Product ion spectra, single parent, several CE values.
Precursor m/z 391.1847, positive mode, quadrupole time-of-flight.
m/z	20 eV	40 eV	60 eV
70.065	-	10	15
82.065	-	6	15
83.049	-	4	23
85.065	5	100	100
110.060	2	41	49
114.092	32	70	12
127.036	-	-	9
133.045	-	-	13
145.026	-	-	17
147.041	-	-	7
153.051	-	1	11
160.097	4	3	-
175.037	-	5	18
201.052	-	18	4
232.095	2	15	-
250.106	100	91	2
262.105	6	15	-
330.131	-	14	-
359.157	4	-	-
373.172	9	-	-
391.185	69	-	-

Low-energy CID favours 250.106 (C11H15F3NO2+), whereas high-energy CID favours 85.065 (C5H9O+).
1. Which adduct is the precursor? [M+H]+
2. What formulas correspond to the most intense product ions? 330.131 C16H19F3NO3+; 262.105 C12H15F3NO2+; 250.106 C11H15F3NO2+; 232.095 C11H13F3NO+; 201.052 C10H8F3O+; 175.037 C8H6F3O+; 153.051 C9H7F2+; 145.026 C7H4F3+
3. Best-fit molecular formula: C18H25F3N2O4
4. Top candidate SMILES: c1(OCC(O)CN(C)C(=O)C2(OC)CCNCC2)ccc(C(F)(F)F)cc1
